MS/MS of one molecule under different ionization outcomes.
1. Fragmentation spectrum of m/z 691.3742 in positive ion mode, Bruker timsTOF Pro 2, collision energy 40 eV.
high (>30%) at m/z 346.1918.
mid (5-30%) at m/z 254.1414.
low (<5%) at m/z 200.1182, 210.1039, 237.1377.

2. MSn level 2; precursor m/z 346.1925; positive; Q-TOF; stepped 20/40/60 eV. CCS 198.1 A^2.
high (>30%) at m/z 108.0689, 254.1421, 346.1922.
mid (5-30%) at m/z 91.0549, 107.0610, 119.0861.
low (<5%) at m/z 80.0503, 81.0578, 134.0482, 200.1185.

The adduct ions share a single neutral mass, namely 345.1835 from 691.3742 as [2M+H]+; 345.1852 from 346.1925 as [M+H]+.
What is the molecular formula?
C22H23N3O
Fragment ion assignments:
from the [M+H]+ precursor, 254.1421 C16H18N2O+, 119.0861 C9H11+, 108.0689 C6H8N2+, 107.0610 C6H7N2+, 91.0549 C7H7+
Candidate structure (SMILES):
CCC(C(=O)Nc1ccc(NCc2ccccn2)cc1)c1ccccc1
